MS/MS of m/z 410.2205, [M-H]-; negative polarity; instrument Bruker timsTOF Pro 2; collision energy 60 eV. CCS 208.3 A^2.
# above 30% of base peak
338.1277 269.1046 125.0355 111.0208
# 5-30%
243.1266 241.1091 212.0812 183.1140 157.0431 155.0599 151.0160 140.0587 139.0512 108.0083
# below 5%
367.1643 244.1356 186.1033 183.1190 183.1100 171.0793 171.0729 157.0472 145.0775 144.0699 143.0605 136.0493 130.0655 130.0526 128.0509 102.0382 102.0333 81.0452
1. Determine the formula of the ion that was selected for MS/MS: C22H28N5O3-
2. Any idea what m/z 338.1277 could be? C17H16N5O3-
3. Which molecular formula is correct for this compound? C22H29N5O3
4. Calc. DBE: 11
5. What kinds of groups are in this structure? amide, imide, urea, benzene ring, pyrazole
6. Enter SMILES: CCCC1(CCC)NC(=O)N(CC(=O)Nc2c(C)nn(-c3ccccc3)c2C)C1=O
